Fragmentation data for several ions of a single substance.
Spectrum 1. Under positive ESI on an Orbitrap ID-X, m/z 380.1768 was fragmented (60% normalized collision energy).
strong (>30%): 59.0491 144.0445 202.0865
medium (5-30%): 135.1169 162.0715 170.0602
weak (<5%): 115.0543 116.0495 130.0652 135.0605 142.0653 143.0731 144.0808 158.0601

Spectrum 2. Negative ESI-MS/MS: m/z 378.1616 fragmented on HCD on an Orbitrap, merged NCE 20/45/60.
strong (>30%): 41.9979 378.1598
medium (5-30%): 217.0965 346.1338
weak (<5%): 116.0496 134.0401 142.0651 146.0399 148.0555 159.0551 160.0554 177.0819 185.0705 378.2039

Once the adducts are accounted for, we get 379.1695 from 380.1768 as [M+H]+, 379.1689 from 378.1616 as [M-H]-.
Formula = C22H22FN3O2
Fragments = from the [M+H]+ precursor, 202.0865 C12H12NO2+, 170.0602 C11H8NO+, 162.0715 C10H9FN+, 144.0445 C9H6NO+, 59.0491 C3H7O+
Smiles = COCCn1cc(C(=O)NCCc2c[nH]c3ccc(F)cc23)c2ccccc21
